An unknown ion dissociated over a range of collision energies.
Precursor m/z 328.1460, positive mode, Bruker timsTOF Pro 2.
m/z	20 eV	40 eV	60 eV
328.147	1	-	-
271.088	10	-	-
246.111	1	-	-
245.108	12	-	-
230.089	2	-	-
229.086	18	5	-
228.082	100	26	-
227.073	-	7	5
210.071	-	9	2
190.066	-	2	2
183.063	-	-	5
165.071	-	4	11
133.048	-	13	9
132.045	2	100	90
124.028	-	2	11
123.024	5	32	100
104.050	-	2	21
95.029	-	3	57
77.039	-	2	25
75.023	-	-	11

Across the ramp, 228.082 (C14H11FNO+) is the base peak at the low end and 123.024 (C7H4FO+) at the high end.
1. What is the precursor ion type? [M+H]+
2. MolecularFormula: C18H18FN3O2
3. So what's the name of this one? N-(3-{[(cyclopropylcarbamoyl)amino]methyl}phenyl)-4-fluorobenzamide
4. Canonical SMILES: O=C(NCc1cccc(NC(=O)c2ccc(F)cc2)c1)NC1CC1
